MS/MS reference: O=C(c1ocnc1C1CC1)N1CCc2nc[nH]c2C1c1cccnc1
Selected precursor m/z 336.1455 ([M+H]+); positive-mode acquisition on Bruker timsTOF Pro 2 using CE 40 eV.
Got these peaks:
79.042 ... 65 [C5H5N+]; 80.050 ... 155 [C5H6N+]; 108.045 ... 238 [C6H6NO+]; 122.072 ... 52 [C6H8N3+]; 131.061 ... 74 [C8H7N2+]; 136.040 ... 86 [C7H6NO2+]; 145.077 ... 196 [C9H9N2+]; 155.061 ... 630 [C10H7N2+]; 157.073 ... 194; 172.088 ... 999 [C10H10N3+]; 183.080 ... 53; 184.087 ... 399 [C11H10N3+]; 185.086 ... 149; 199.099 ... 400 [C11H11N4+]; 200.106 ... 388; 227.093 ... 60 [C12H11N4O+]; 336.146 ... 136 [C18H18N5O2+]
